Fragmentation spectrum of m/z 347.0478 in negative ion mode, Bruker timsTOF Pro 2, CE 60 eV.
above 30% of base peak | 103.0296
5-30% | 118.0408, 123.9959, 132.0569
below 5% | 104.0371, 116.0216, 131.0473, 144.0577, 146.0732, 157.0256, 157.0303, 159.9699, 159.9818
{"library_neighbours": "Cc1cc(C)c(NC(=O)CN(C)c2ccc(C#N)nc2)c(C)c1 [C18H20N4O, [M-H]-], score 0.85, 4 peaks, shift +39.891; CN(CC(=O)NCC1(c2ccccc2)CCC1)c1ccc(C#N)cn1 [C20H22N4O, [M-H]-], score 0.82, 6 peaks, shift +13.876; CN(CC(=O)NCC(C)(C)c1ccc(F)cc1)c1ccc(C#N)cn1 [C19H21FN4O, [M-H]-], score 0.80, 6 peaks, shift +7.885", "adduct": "[M-H]-", "formula": "C16H14Cl2N4O", "precursor_ion": "C16H13Cl2N4O-", "fragments": "146.0732 C8H8N3-; 132.0569 C7H6N3-; 123.9959 C6H3ClN-; 118.0408 C6H4N3-; 103.0296 C6H3N2-", "rdbe": "11", "smiles": "CCN(CC(=O)Nc1c(Cl)cccc1Cl)c1ccc(C#N)nc1"}
